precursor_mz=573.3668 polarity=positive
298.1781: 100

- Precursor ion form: [2M+Na]+
- Candidate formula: C17H25NO2
- Interpreted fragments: 298.1781 C17H25NNaO2+
- Which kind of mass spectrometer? Bruker timsTOF Pro 2
- Energy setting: 20 eV
- Collision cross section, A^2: 237.2
